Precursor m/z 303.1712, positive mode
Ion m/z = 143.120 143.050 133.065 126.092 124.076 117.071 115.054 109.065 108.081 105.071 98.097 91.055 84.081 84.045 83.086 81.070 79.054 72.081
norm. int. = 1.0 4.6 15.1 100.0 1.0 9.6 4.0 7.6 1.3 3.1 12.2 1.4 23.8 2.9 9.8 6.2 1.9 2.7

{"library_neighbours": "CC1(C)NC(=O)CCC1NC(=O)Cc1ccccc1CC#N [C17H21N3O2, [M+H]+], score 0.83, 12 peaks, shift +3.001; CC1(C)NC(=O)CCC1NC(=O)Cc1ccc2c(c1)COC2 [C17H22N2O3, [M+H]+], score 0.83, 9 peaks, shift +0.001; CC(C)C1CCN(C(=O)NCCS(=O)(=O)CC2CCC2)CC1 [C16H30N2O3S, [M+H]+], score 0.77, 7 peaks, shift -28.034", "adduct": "[M+H]+", "formula": "C17H22N2O3", "fragments": "133.065 C9H9O+; 126.092 C7H12NO+; 98.097 C6H12N+; 84.081 C5H10N+; 83.086 C6H11+", "diagnostic_ions": "84.081 = tetrahydropyridinium (piperidine type)", "smiles": "CC1(C)NC(=O)CCC1NC(=O)C1(O)Cc2ccccc2C1", "name": "N-(2,2-dimethyl-6-oxopiperidin-3-yl)-2-hydroxy-2,3-dihydro-1H-indene-2-carboxamide", "instrument": "Bruker timsTOF Pro 2", "collision_energy": "40 eV", "ccs": "175.2"}
